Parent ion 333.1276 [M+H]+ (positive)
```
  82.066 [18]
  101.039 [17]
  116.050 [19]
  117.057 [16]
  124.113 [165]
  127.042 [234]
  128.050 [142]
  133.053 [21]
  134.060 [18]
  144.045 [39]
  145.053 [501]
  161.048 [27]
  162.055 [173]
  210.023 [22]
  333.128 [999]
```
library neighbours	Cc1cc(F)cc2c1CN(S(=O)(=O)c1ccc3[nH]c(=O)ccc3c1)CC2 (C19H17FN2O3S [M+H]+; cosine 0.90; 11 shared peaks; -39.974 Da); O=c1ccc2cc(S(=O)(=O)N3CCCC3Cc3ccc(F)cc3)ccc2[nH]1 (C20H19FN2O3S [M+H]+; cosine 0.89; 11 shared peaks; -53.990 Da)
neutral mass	332.1195
formula	C17H20N2O3S
smiles	O=c1ccc2cc(S(=O)(=O)N3CCC(C4CC4)CC3)ccc2[nH]1
instrument	Bruker timsTOF Pro 2
collision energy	20/40/60 eV combined
ccs	188.0
